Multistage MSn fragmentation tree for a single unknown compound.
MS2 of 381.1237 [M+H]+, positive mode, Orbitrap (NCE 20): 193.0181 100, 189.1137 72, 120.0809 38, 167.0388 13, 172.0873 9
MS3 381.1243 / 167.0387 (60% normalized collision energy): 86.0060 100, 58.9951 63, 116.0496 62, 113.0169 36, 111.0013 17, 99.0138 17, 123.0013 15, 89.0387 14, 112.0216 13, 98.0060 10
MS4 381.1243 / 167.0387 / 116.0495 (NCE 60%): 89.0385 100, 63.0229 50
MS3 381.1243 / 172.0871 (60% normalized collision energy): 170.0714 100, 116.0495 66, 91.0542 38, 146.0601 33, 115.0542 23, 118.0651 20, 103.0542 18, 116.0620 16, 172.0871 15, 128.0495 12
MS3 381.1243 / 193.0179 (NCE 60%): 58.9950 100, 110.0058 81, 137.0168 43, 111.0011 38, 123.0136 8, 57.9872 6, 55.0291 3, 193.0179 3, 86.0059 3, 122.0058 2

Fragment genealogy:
C17H17N8OS+, minus C11H10N4O gives C6H7N4S+
C17H17N8OS+, minus C7H7N5OS gives C10H10N3+
C17H17N8OS+, minus C10H12N4 gives C7H5N4OS+
{"formula": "C17H16N8OS", "smiles": "O=C(NCc1ccccc1Cn1cncn1)Nc1cn[nH]c1-c1nccs1"}
